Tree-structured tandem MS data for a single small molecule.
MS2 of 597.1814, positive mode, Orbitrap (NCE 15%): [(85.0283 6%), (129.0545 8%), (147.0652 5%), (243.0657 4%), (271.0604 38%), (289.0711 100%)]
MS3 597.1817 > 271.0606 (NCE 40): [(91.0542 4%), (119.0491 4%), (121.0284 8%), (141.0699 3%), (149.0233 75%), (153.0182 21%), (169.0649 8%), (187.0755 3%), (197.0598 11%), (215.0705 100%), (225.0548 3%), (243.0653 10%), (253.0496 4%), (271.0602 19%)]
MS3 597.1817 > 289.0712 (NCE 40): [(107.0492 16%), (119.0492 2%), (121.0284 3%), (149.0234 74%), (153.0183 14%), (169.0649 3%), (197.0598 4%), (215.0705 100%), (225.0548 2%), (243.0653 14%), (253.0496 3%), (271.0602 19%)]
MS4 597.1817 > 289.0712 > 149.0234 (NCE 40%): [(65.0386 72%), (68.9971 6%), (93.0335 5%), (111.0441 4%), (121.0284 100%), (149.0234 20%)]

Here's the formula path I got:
C27H33O15+ -(C12H22O10)-> C15H11O5+
C27H33O15+ -(C12H20O9)-> C15H13O6+ -(C7H8O3)-> C8H5O3+
ADDUCT	[M+H]+
FORMULA	C27H32O15
CLASS	Flavonoid glycosides
SMILES	CC1OC(OCC2OC(Oc3cc(O)cc4c3C(=O)C(O)(Cc3ccc(O)cc3)O4)C(O)C(O)C2O)C(O)C(O)C1O
